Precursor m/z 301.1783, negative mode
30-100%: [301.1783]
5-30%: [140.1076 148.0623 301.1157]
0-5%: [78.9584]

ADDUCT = [M-H]-
NEUTRAL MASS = 302.1855
FORMULA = C15H22N6O
FRAGMENTS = 148.0623 C6H6N5-, 140.1076 C8H14NO-
SMILES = Cc1cc(N2CCC(C(=O)NC(C)(C)C)C2)n2ncnc2n1
INSTRUMENT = Orbitrap ID-X
COLLISION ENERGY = 20% (normalized)
